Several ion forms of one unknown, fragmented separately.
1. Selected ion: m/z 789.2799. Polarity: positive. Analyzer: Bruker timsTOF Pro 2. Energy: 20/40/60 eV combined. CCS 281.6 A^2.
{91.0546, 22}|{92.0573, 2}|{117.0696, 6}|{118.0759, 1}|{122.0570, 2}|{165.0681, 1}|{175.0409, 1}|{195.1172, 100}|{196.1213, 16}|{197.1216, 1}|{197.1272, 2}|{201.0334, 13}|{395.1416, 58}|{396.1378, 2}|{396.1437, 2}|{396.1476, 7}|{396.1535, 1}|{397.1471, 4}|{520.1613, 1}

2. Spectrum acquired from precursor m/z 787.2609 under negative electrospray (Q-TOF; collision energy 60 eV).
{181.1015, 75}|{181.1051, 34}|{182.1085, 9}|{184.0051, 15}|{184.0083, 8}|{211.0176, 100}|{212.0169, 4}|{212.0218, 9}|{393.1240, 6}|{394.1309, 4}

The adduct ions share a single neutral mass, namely 394.1363 from 789.2799 as [2M+H]+; 394.1341 from 787.2609 as [2M-H]-.
Question: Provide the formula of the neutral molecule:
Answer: C22H22N2O3S
Question: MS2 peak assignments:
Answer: from the [2M+H]+ precursor, 195.1172 C15H15+; 117.0696 C9H9+
Question: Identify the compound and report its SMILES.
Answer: CC(CNS(=O)(=O)c1ccc(C(N)=O)cc1)(c1ccccc1)c1ccccc1
